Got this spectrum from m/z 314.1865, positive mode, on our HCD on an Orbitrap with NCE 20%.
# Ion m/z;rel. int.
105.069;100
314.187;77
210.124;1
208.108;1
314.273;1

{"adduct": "[M+H]+", "formula": "C18H23N3O2", "fragments": "105.069 C8H9+", "smiles": "Cc1ccccc1Cn1nc(C)c(NC(=O)C2CCCO2)c1C"}
